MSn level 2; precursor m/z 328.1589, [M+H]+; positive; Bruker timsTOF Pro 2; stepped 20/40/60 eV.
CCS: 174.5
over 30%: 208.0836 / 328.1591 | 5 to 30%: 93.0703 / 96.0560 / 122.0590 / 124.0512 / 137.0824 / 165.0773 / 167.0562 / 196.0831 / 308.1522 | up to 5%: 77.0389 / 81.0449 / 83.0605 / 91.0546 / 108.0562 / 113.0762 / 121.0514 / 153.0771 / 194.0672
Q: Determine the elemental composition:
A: C14H19F2N5O2
Q: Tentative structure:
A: Cn1c(NCC2CCCCC2(F)F)nc2c1c(=O)[nH]c(=O)n2C
